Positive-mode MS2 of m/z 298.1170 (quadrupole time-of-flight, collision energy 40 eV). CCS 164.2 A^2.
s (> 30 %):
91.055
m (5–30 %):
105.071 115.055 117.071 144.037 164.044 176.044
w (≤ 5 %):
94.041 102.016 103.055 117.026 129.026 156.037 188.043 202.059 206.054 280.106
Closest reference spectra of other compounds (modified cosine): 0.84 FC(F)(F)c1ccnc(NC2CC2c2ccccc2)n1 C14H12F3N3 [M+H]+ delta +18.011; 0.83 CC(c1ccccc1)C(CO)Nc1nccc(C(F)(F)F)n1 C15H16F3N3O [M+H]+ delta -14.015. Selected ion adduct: [M+H]+. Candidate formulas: C16H18ClF2N (+0.5 ppm), C14H14F3N3O (+2.8 ppm), C8H16F5N3O3 (-4.9 ppm), C11H21ClFN3OS (+6.5 ppm); 33 CHNOPSFCl formulas within 10 ppm. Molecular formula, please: C14H14F3N3O. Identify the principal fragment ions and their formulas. 176.044 C6H5F3N3+, 164.044 C5H5F3N3+, 156.037 C6H4F2N3+. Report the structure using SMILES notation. OCC(Cc1ccccc1)Nc1nccc(C(F)(F)F)n1.
